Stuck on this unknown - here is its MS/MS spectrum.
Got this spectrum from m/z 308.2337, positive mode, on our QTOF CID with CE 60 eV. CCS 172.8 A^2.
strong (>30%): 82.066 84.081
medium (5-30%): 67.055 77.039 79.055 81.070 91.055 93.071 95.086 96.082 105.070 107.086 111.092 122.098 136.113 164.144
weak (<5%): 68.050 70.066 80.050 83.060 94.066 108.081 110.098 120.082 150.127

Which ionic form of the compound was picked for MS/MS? [M+H]+
Formula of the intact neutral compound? C17H29N3O2
SMILES: CCN(CCC#N)C(=O)CN1CCCC1C1CCCCC1O
